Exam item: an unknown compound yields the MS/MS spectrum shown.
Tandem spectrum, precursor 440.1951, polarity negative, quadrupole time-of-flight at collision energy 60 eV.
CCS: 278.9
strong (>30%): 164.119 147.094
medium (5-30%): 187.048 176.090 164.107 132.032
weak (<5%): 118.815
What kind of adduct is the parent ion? [M+HCOO]-. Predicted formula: C21H25N5O3. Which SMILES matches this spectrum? COc1ccc(-c2noc(CCC(=O)N3CCC(Cc4ncc[nH]4)CC3)n2)cc1.
